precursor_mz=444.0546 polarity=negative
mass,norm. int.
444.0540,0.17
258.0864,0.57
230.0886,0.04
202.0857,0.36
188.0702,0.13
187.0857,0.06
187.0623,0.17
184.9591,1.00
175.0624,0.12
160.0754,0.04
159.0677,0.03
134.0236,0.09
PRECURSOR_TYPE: [M-H]-
Molecular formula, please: C20H20BrN3O4
RDBE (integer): 12
Which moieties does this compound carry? amide; benzene ring; aryl bromide
Annotation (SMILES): Cc1cc(Br)ccc1OCC(=O)NNC(=O)c1ccc(NC(=O)C2CC2)cc1
Instrument: Orbitrap ID-X
Collision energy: 20% (normalized)
